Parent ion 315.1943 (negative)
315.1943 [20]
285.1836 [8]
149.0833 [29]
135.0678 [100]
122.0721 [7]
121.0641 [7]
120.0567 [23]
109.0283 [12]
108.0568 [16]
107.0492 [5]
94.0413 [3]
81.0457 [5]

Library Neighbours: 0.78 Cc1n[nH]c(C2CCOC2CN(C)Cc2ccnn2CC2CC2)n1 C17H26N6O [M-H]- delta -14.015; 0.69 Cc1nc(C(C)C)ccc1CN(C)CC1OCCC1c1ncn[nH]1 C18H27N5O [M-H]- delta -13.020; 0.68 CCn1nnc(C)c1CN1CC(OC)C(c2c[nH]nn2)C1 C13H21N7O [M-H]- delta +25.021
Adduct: [M-H]-
Neutral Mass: 316.2012
Formula: C16H24N6O
Fragments: 285.1836 C15H21N6-; 149.0833 C7H9N4-; 135.0678 C6H7N4-; 120.0567 C6H6N3-; 108.0568 C5H6N3-
Smiles: CN(Cc1ccnn1CC1CC1)CC1OCCC1c1ncn[nH]1
Instrument: Bruker timsTOF Pro 2
Collision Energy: 40 eV
Ccs: 173.9
